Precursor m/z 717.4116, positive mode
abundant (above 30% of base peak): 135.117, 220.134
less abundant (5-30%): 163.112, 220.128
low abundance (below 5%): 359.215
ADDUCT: [2M+H]+
FORMULA: C19H26N4O3
FRAGMENTS: 220.134 C13H18NO2+; 163.112 C11H15O+; 135.117 C10H15+
SMILES: O=C(CNC(=O)C12CC3CC(CC(C3)C1)C2)NCc1nc(C2CC2)no1
INSTRUMENT: Bruker timsTOF Pro 2
COLLISION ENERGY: 60 eV
CCS: 264.7
